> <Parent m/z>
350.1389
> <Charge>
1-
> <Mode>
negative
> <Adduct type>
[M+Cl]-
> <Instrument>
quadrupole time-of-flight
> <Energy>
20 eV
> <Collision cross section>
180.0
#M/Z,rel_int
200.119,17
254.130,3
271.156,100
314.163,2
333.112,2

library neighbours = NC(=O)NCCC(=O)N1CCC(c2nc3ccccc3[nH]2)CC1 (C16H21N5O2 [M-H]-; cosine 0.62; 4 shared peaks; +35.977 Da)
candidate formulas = C16H21N5O2 (-0.1 ppm), C13H25ClF3N3 (+1.9 ppm), C11H22ClN9 (+2.6 ppm), C13H27F2NO3S (+4.8 ppm), C10H26ClN5O4 (+6.9 ppm); 23 CHNOPSFCl formulas within 10 ppm
formula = C16H21N5O2
fragments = 271.156 C15H19N4O-; 200.119 C12H14N3-
smiles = NC(=O)NC(=O)CCN1CCC(c2nc3ccccc3[nH]2)CC1
name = {3-[4-(1H-1,3-benzodiazol-2-yl)piperidin-1-yl]propanoyl}urea
